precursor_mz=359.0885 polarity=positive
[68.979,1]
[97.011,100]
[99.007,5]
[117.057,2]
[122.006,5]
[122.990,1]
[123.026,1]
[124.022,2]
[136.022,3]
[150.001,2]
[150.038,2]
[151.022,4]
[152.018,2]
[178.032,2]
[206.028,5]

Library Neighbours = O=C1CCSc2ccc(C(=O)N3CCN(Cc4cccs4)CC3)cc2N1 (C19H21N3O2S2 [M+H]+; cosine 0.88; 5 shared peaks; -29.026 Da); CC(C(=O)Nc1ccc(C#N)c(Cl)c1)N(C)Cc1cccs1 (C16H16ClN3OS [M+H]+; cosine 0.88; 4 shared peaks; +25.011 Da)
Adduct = [M+H]+
Candidate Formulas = C18H18N2O2S2 (+0.7 ppm), C26H14S (-1.1 ppm), C16H19ClO7 (-2.0 ppm); 131 CHNOPSFCl formulas within 10 ppm
Formula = C18H18N2O2S2
Precursor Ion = C18H19N2O2S2+
Rdbe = 11
Smiles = C=CCN(Cc1cccs1)C(=O)c1ccc2c(c1)NC(=O)CCS2
Instrument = Bruker timsTOF Pro 2
Collision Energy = 60 eV
Ccs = 186.2
